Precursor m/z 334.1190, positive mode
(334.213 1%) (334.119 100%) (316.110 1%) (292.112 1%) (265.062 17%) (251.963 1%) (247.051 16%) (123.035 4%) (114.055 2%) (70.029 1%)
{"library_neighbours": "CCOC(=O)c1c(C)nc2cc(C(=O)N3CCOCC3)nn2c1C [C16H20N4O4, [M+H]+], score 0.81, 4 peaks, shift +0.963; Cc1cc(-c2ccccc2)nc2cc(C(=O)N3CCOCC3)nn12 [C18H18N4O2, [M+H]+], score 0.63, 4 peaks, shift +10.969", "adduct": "[M+H]+", "neutral_mass": "333.1125", "formula": "C16H16FN3O4", "groups": "amide, methoxy, benzene ring, morpholine, aryl fluoride", "smiles": "COc1cc(=O)n(-c2ccc(F)cc2)nc1C(=O)N1CCOCC1", "instrument": "Orbitrap ID-X", "collision_energy": "20% (normalized)"}
